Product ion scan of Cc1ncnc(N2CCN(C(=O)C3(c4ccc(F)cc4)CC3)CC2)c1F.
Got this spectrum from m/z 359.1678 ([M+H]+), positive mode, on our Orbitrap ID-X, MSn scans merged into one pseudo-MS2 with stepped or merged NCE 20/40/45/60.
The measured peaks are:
**> 30 %** 135.0603 [C9H8F+], 232.1132 [C14H15FNO+], 359.1672 [C19H21F2N4O+]
**5–30 %** 70.0650 [C4H8N+], 83.0290, 109.0447 [C7H6F+], 115.0541 [C9H7+], 133.0447 [C9H6F+], 146.0525, 154.0773 [C7H9FN3+], 161.0760
**≤ 5 %** 56.0494 [C3H6N+], 63.0228, 65.0385, 89.0384 [C7H5+], 127.0665
